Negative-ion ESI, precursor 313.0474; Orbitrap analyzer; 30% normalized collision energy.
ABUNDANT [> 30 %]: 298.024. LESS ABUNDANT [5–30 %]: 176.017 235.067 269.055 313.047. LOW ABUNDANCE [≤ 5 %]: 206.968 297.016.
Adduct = [M-H]-
Candidate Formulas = C16H14N2OS2 (-0.3 ppm), C15H16ClFO2S (+1.0 ppm), C8H15F4O6P (+1.4 ppm), C8H8ClFN10O (-2.7 ppm), C14H15ClO6 (-3.3 ppm); 39 CHNOPSFCl formulas within 5 ppm
Formula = C16H14N2OS2
Fragments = 298.024 C15H10N2OS2-, 297.016 C15H9N2OS2-, 206.968 C8H3N2OS2-
Neutral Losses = CH3 (a methyl radical) to 298.024
Rdbe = 11
Smiles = CSc1nc2ccc(NC(=O)c3ccccc3C)cc2s1
